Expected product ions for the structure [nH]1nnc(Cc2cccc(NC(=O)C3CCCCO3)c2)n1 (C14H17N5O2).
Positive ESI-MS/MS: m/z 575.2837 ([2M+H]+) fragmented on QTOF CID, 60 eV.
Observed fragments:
190.1230	999	C12H16NO+
71.0502	478	C4H7O+
134.0973	403	C9H12N+
241.1073	397	C13H13N4O+
